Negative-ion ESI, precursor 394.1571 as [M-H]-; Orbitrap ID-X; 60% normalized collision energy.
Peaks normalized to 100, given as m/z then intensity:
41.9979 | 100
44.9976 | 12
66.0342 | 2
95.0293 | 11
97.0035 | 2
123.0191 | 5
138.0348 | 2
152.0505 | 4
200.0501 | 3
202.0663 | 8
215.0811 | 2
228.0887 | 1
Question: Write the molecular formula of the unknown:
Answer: C22H22FN3O3
Question: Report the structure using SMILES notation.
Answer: Cc1ccc(CN2C(=O)NC3(CCCN(C(=O)c4cccc(F)c4)C3)C2=O)cc1
